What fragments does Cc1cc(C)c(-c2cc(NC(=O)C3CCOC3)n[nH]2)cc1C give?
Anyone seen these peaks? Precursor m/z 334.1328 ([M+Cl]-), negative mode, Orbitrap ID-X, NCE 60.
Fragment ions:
strong (>30%): 200.1193 [C12H14N3-] 226.0988 [C13H12N3O-]
medium (5-30%): 268.1462 [C16H18N3O-] 212.1197 [C13H14N3-]
